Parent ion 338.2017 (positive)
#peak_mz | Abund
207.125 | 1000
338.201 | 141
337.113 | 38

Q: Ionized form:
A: [M+H]+
Q: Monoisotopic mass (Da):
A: 337.1936
Q: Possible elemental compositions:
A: C11H22F3N9 (-1.8 ppm), C16H27N5OS (+2.3 ppm), C14H32N3O2PS (-2.6 ppm), C8H23F4N9O (-5.2 ppm); 23 CHNOPSFCl formulas within 10 ppm
Q: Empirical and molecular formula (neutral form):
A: C16H27N5OS
Q: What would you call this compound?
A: 2,6-dimethyl-N-(2-methyl-1-{5H,6H,7H-pyrrolo[2,1-c][1,2,4]triazol-3-yl}propyl)thiomorpholine-4-carboxamide
Q: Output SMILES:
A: CC1CN(C(=O)NC(c2nnc3n2CCC3)C(C)C)CC(C)S1
Q: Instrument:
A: Bruker timsTOF Pro 2
Q: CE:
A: 20 eV
Q: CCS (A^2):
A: 184.6
